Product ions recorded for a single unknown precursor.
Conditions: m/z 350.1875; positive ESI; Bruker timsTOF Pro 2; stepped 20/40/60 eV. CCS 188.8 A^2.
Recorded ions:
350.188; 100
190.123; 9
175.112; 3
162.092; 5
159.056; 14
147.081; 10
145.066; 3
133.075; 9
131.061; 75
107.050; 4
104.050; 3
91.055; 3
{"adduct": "[M+H]+", "neutral_mass": "349.1790", "precursor_ion": "C21H24N3O2+", "diagnostic_ions": "91.055 = benzyl/tropylium", "formula": "C21H23N3O2", "groups": "amide; benzene ring; pyridine; pyrrolidine", "smiles": "CCOc1ccc(C2CCCN2C(=O)Cc2c[nH]c3ncccc23)cc1"}
